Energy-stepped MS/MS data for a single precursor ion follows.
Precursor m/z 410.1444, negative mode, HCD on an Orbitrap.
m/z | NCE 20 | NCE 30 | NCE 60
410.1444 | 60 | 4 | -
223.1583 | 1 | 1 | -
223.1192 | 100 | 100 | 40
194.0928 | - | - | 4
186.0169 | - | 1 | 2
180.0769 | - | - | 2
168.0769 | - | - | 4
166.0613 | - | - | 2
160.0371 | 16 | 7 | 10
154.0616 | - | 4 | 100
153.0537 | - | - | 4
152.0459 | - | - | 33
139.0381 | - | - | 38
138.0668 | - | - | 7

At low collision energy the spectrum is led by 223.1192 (C10H15N4O2-); at high energy, 154.0616 (C6H8N3O2-) takes over.
Adduct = [M-H]-
Formula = C18H20F3N5O3
Smiles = COc1cc(N2CCN(C(=O)Nc3cccc(C(F)(F)F)c3)CC2)nc(OC)n1
